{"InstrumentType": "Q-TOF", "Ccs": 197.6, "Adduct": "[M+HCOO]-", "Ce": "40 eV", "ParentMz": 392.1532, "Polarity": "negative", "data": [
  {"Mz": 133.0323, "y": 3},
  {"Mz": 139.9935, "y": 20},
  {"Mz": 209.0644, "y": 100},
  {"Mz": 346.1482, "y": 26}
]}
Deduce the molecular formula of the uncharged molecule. C19H25NO3S. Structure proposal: c1(S(=O)(=O)C2CCCC2)ccc(C(=O)NCC2(C3CC3)CC2)cc1.
